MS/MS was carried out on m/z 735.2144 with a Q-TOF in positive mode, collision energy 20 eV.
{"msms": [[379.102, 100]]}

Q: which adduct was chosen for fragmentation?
[2M+Na]+
What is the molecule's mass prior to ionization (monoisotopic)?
356.1121
From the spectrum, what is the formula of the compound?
C17H16N4O5
Report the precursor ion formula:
C34H32N8NaO10+
